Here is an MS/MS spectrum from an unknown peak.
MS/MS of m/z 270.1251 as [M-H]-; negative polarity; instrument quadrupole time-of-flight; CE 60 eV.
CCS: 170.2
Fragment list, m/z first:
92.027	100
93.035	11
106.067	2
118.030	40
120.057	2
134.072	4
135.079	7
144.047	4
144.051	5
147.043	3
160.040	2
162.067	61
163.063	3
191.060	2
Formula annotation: C15H17N3O2
Rings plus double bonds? 9
Inferred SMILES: COc1ccc(C(=O)Nc2[nH]nc(C3CC3)c2C)cc1
What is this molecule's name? N-(3-cyclopropyl-4-methyl-1H-pyrazol-5-yl)-4-methoxybenzamide
